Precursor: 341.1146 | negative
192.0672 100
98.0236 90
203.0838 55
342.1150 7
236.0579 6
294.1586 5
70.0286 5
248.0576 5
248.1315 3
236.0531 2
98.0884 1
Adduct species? [M-H]-. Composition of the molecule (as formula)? C18H18N2O5. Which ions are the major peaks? 203.0838 C11H11N2O2-; 192.0672 C10H10NO3-; 98.0236 C4H4NO2-. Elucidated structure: Cc1cc(CNC(=O)C2CC(=O)N(c3ccccc3)C2)oc1C(=O)O. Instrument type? Bruker timsTOF Pro 2. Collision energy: stepped 20/40/60 eV. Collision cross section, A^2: 191.5.
